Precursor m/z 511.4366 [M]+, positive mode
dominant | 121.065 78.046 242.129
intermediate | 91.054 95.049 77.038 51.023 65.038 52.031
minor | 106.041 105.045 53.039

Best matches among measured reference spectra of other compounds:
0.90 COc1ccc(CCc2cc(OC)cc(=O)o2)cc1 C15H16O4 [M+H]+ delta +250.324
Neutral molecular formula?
C32H55N4O+
Diagnostic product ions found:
121.065 = methoxybenzyl; 91.054 = benzyl/tropylium; 77.038 = phenyl
Identify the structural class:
Phenol ethers / Anisoles
Which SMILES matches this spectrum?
C(CCCCCCCCC)CCCCCC[N+](C)(C)CCN(Cc1ccc(OC)cc1)c1ncccn1
What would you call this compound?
thonzonium
Which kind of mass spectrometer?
Orbitrap ID-X, MSn scans merged into one pseudo-MS2
CE:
stepped or merged NCE 20/30/40/60
